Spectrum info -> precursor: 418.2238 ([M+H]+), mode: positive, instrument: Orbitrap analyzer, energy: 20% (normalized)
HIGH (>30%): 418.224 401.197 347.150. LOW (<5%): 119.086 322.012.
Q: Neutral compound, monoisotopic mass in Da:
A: 417.2165
Q: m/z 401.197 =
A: C24H25N4O2+
Q: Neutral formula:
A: C24H27N5O2
Q: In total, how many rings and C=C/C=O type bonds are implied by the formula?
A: 14
Q: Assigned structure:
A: COCCOc1ccc2c(c1)ncn2-c1ccc2cccc(N3CCC(N)CC3)c2n1
